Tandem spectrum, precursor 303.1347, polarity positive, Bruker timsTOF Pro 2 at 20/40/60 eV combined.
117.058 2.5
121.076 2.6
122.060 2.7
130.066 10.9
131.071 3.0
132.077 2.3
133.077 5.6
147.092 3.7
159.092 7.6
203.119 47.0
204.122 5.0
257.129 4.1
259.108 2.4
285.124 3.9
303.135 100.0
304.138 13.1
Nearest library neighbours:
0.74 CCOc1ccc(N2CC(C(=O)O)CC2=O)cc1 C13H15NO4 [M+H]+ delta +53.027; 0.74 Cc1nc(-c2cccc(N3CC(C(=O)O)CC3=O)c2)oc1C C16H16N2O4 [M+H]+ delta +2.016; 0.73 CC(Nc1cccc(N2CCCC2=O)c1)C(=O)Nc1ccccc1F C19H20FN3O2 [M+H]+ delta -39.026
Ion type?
[M+H]+
Anyone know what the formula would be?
C16H18N2O4
Exercise: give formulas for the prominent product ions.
257.129 C15H17N2O2+; 203.119 C12H15N2O+; 159.092 C10H11N2+; 133.077 C8H9N2+; 130.066 C9H8N+
Anyone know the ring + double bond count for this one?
9
Structure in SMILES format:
O=C(O)C1CC(=O)N(c2cccc(N3CCCCC3=O)c2)C1
